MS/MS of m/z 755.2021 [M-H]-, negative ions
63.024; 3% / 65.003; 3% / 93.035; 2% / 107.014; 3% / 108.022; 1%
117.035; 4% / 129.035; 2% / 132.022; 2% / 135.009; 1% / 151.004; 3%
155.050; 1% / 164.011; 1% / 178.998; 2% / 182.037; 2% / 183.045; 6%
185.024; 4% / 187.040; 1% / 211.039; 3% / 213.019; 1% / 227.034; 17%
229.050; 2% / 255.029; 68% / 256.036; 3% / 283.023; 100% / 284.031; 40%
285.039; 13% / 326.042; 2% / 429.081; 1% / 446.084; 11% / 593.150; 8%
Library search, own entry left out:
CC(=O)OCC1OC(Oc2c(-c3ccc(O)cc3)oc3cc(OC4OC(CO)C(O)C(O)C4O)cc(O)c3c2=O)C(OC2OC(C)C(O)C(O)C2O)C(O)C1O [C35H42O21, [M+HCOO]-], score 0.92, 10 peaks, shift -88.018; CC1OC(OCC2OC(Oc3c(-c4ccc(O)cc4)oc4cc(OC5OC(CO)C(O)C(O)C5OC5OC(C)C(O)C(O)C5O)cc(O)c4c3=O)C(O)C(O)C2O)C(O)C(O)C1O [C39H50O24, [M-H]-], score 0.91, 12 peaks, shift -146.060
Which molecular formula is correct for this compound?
C33H40O20
What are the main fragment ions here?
446.084 C21H18O11-, 285.039 C15H9O6-, 284.031 C15H8O6-, 283.023 C15H7O6-, 255.029 C14H7O5-
Pathway, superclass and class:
Shikimates and Phenylpropanoids / Flavonoids
Inferred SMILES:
c1(OC2OC(CO)C(O)C(O)C2OC2OC(C)C(O)C(O)C2O)c(-c2ccc(O)cc2)oc2cc(OC3OC(CO)C(O)C(O)C3O)cc(O)c2c1=O
Name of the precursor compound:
Kaempferol 3-O-neohesperidoside 7-O-glucoside
In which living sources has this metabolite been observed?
Blackstonia perfoliata, Allium ursinum, Allium neapolitanum
Instrument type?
Orbitrap ID-X, MSn scans merged into one pseudo-MS2
Energy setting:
merged NCE 20/30/40/60
